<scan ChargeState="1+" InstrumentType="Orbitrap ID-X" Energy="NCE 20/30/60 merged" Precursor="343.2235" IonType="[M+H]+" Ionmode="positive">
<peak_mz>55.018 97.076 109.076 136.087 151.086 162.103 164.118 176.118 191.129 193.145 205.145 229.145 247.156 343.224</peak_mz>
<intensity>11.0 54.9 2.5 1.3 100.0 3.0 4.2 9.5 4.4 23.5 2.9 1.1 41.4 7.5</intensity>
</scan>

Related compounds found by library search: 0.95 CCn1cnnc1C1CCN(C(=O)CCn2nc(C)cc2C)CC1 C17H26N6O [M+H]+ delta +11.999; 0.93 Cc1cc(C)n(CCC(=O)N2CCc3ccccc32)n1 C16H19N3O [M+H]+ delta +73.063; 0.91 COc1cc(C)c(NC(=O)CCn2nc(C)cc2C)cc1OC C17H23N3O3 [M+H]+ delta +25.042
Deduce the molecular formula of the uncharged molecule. C18H26N6O
What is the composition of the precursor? C18H27N6O+
Annotate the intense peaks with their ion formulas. 247.156 C13H19N4O+; 151.086 C8H11N2O+; 97.076 C5H9N2+
Assigned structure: Cc1cc(C)n(CCC(=O)N2CCCC(c3n[nH]c(C4CC4)n3)C2)n1
Compound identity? 1-[3-(5-CYCLOPROPYL-4H-1,2,4-TRIAZOL-3-YL)PIPERIDIN-1-YL]-3-(3,5-DIMETHYL-1H-PYRAZOL-1-YL)PROPAN-1-ONE
